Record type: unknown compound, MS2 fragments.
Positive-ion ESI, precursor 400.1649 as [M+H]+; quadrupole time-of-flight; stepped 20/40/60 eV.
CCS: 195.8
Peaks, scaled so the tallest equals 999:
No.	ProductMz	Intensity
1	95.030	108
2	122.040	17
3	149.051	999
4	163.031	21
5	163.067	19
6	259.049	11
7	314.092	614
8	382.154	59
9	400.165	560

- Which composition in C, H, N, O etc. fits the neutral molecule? C19H21F4N3O2
- Which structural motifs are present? alcohol; tertiary amine; benzene ring; pyrrolidine; trifluoromethyl; aryl fluoride
- SMILES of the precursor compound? OC1(CCN2CCC(c3nc(-c4cccc(F)c4)no3)(C(F)(F)F)C2)CCC1
